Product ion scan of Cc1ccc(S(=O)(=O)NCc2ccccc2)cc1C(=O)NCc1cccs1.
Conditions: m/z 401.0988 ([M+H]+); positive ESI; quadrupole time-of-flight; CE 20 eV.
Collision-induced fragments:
<5% at m/z 401.100 [C20H21N2O3S2+].
5-30% at m/z 290.070.
>30% at m/z 97.011 [C5H5S+],288.070 [C15H14NO3S+].
CCS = 189.1
